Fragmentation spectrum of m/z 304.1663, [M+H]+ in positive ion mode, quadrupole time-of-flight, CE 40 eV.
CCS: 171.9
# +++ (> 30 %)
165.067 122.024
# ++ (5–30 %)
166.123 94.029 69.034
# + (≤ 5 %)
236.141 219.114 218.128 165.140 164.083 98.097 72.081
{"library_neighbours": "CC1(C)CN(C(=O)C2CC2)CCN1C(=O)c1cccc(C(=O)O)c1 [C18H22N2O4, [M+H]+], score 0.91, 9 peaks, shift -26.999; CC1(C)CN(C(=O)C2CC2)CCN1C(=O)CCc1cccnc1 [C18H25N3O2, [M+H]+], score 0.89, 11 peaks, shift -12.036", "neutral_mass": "303.1583", "formula": "C16H21N3O3", "fragments": "165.067 C8H9N2O2+, 122.024 C6H4NO2+, 94.029 C5H4NO+", "smiles": "CC1(C)CN(C(=O)C2CC2)CCN1C(=O)c1cncc(O)c1"}
